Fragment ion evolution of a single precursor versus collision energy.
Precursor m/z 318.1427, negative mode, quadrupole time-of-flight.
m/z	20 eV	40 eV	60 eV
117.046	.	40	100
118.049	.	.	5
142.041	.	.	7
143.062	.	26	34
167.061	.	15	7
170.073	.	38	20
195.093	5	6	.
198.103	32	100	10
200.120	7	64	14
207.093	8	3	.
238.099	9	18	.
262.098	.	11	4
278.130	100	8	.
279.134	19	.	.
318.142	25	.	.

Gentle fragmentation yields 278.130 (C17H16N3O-) as the main ion, while stronger fragmentation makes 117.046 (C7H5N2-) the main ion.
1. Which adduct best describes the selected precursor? [M-H]-
2. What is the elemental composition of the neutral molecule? C17H19F2N3O
3. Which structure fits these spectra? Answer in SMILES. CC1C(C(=O)N2CCCCC2c2nc3ccccc3[nH]2)C1(F)F
4. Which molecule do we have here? rac-2-{1-[(1R,3S)-2,2-difluoro-3-methylcyclopropanecarbonyl]piperidin-2-yl}-1H-1,3-benzodiazole
